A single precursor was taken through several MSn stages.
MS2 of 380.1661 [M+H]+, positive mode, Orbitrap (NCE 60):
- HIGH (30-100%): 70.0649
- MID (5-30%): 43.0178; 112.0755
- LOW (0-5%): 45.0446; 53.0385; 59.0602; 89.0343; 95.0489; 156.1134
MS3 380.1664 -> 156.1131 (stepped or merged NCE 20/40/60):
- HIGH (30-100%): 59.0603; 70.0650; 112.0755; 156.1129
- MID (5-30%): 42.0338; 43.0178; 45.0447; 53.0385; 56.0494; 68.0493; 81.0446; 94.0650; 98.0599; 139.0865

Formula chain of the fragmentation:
C14H26N3O9+ -(C7H12O8)-> C7H14N3O+
Q: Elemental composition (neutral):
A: C14H25N3O9
Q: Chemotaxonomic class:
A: Organooxygen compounds / Carbohydrates and carbohydrate conjugates
Q: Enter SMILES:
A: CC1OC(OC2C(O)C(O)C(O)C(O)C2O)C(N)CC1N=C(N)C(=O)O
Q: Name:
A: Kasuminl
